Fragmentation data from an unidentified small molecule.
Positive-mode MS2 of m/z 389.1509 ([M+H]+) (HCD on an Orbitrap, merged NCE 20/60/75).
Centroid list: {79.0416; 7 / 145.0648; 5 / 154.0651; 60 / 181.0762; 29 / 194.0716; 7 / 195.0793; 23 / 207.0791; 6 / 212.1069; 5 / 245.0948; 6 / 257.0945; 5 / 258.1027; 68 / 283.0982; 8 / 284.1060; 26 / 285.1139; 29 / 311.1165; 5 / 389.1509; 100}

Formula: C24H16N6
Name: Ridinilazole
Smiles: c1cc(-c2nc3ccc(-c4ccc5nc(-c6ccncc6)[nH]c5c4)cc3[nH]2)ccn1
